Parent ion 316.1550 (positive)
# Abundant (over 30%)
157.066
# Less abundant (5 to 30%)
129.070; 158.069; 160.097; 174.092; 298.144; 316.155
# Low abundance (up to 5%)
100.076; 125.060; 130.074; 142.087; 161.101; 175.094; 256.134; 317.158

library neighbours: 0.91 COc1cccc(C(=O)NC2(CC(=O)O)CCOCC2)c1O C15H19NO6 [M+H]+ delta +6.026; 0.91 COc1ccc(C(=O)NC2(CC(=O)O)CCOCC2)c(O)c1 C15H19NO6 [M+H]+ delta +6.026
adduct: [M+H]+
formula: C18H21NO4
fragments: 174.092 C11H12NO+, 160.097 C7H14NO3+, 157.066 C11H9O+
smiles: c12ccccc1C1C(C2)C1C(=O)NC1(CC(=O)O)CCOCC1
instrument: Bruker timsTOF Pro 2
collision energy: 20 eV
ccs: 177.1
